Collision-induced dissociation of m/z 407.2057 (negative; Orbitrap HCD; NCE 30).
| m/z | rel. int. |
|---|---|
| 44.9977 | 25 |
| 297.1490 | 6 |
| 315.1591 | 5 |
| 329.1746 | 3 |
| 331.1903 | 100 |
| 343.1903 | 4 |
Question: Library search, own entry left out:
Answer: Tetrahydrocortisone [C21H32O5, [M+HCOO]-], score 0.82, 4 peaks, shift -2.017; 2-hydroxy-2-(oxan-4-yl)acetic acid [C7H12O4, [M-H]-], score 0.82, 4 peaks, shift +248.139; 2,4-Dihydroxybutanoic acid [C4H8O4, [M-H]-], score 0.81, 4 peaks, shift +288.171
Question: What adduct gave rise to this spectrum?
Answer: [M+HCOO]-
Question: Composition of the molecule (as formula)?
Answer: C21H30O5
Question: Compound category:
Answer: Steroids and steroid derivatives / Hydroxysteroids
Question: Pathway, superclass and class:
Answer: Terpenoids / Steroids
Question: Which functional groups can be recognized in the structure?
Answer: ketone, alcohol, steroid-type tetracycle
Question: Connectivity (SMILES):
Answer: C1(O)CC2(C)C(CCC2(O)C(=O)CO)C2CCC3=CC(=O)CCC3(C)C12
Question: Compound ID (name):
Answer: hydrocortisone
Question: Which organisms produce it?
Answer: Homo sapiens
